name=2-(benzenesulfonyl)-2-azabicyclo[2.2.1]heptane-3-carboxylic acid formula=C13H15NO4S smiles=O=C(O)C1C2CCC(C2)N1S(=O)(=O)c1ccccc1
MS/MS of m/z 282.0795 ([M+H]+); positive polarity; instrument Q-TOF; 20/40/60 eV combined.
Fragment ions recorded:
Tall | 77.0388 [C6H5+] 236.0746 [C12H14NO2S+]
Medium | 141.0008 [C6H5O2S+] 170.0273 [C7H8NO2S+] 208.0431 [C10H10NO2S+] 238.0705
Short | 79.0542 [C6H7+] 94.0655 [C6H8N+] 96.0809 [C6H10N+] 282.0795 [C13H16NO4S+]
Collision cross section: 153.0
